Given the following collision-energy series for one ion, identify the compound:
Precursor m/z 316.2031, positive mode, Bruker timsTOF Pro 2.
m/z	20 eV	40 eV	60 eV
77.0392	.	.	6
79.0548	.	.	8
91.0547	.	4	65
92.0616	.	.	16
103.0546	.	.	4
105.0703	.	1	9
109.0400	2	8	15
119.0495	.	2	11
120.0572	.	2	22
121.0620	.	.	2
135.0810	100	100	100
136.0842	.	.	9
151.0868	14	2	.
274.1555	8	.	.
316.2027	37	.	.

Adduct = [M+H]+
Fragments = 151.0868 C8H11N2O+; 135.0810 C9H11O+; 120.0572 C6H6N3+; 119.0495 C8H7O+; 109.0400 C5H5N2O+; 91.0547 C7H7+
Formula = C18H25N3O2
Smiles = COc1ccc(CN(C)C(=O)c2cn(C(C)C)nc2C)cc1C
